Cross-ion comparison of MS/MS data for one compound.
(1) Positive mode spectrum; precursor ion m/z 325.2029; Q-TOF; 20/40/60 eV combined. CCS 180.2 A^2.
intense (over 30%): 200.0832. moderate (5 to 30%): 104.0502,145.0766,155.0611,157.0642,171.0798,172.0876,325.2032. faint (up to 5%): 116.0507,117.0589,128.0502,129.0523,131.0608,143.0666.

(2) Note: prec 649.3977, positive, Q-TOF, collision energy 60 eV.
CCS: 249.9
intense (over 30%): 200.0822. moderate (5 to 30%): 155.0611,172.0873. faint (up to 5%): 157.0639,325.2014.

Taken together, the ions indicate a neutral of 324.1956 from 325.2029 as [M+H]+, 324.1952 from 649.3977 as [2M+H]+.
Top-ranked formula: C19H24N4O. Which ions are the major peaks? from the [2M+H]+ precursor, 200.0822 C11H10N3O+, 172.0873 C10H10N3+, 155.0611 C10H7N2+. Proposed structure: Cn1cc(Nc2cccc(C(=O)N(C3CCCC3)C3CC3)c2)cn1. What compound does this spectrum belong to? N-cyclopentyl-N-cyclopropyl-3-[(1-methyl-1H-pyrazol-4-yl)amino]benzamide.
